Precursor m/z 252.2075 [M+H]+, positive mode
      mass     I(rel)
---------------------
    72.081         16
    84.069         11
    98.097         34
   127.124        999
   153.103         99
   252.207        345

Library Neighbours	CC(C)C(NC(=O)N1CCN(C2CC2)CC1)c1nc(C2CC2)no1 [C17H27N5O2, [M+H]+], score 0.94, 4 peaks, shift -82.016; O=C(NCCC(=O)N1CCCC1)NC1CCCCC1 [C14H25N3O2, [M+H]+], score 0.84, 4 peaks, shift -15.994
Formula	C14H25N3O
Fragments	153.103 C8H13N2O+; 127.124 C7H15N2+; 98.097 C6H12N+
Smiles	CCC1(CNC(=O)N2CCN(C3CC3)CC2)CC1
Instrument	Bruker timsTOF Pro 2
Collision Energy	20 eV
Ccs	161.9
